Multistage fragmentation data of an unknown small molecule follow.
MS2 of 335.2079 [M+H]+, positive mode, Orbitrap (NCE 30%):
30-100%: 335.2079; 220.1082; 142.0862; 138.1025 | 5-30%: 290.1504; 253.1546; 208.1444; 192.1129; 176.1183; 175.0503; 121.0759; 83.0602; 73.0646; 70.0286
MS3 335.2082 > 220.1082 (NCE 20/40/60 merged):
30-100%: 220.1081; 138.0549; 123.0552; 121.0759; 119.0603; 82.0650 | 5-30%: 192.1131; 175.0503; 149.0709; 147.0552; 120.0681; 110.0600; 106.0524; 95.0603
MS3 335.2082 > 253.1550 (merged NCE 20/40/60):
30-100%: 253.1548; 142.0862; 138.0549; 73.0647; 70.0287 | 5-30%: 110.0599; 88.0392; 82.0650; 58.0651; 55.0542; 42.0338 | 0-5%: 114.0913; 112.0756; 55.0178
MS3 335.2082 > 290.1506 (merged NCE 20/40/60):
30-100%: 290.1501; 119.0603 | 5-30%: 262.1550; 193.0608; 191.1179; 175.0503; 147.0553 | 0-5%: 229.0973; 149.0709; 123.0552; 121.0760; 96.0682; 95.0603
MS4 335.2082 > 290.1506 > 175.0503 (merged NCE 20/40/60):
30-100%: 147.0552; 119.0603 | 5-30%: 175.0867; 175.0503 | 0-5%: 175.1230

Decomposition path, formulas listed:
C17H27N4O3+ -(C6H13NO)-> C11H14N3O2+
C17H27N4O3+ -(C4H6N2)-> C13H21N2O3+
C17H27N4O3+ -(C2H7N)-> C15H20N3O3+ -(C6H13NO)-> C9H7N2O2+
formula	C17H26N4O3
name	(4S,5S)-4-(2,2-dimethylmorpholine-4-carbonyl)-1-ethyl-5-(1-methyl-1H-imidazol-2-yl)pyrrolidin-2-one
smiles	CCN1C(=O)CC(C(=O)N2CCOC(C)(C)C2)C1c1nccn1C
